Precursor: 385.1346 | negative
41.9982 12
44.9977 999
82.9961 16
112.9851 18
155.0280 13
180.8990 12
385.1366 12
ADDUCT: [M+HCOO]-
NEUTRAL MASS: 340.1358
CANDIDATE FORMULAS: C12H19F3N4O4 (+1.6 ppm), C18H20N4OS (+1.8 ppm), C10H21F5N4OS (+2.3 ppm), C16H25N2O2PS (-3.1 ppm); 28 CHNOPSFCl formulas within 5 ppm
FORMULA: C18H20N4OS
PRECURSOR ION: C19H21N4O3S-
GROUPS: urea; benzene ring; thiophene; pyrazole
SMILES: Cn1nccc1-c1ccc(CCNC(=O)NCc2cccs2)cc1
INSTRUMENT: Orbitrap ID-X, MSn scans merged into one pseudo-MS2
COLLISION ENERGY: merged NCE 15/20/40/60
